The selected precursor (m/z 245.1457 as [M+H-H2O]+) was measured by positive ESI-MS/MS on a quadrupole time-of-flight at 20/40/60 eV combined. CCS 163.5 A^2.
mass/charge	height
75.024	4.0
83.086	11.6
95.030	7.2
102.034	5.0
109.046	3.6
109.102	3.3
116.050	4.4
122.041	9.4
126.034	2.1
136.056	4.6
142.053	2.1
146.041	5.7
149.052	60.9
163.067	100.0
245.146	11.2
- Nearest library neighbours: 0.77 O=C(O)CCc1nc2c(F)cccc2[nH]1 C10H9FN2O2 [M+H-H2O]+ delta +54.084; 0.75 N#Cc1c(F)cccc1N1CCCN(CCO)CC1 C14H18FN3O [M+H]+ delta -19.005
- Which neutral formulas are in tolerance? C15H19FN2O (+3.2 ppm), C14H24ClFO (-3.7 ppm), C15H22N2S (-5.3 ppm), C8H16F2N8 (+9.1 ppm); 10 CHNOPSFCl formulas within 10 ppm
- Predicted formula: C15H19FN2O
- Identify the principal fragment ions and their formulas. 163.067 C9H8FN2+, 149.052 C8H6FN2+, 83.086 C6H11+
- Which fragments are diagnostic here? 109.046 = fluorobenzyl
- Calculate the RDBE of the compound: 7
- Canonical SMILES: N#Cc1c(F)cccc1NCC(O)C1CCCCC1
